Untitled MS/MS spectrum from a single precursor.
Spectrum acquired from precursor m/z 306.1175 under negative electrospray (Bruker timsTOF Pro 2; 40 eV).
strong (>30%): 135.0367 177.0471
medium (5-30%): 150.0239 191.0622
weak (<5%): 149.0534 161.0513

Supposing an [M-H]- ion, M works out to 306.1175 + 1.0073 = 307.1248 Da.
Got 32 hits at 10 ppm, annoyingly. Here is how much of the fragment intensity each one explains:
C14H15F2N5O +1.0 ppm, 100%
C16H21NO3S +1.8 ppm, 100%
C13H22FNO4S -1.9 ppm, 100%
C17H14FN5 +4.7 ppm, 100%
C13H25NO3S2 -9.1 ppm, 100%
Fragment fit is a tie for C14H15F2N5O and C17H14FN5. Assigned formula C14H15F2N5O (+1.0 ppm, RDBE 9).
Consistent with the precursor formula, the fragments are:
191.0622 C10H8FN2O-, loss of C4H6FN3
177.0471 C9H6FN2O-, loss of C5H8FN3
161.0513 C9H6FN2-, loss of C5H8FN3O
135.0367 C7H4FN2-, loss of C7H10FN3O
The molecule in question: 8-fluoro-5-{[1-(2-fluoroethyl)-1H-1,2,4-triazol-5-yl]methyl}-2,3,4,5-tetrahydro-1H-1,5-benzodiazepin-2-one (C14H15F2N5O), SMILES O=C1CCN(Cc2ncnn2CCF)c2ccc(F)cc2N1.
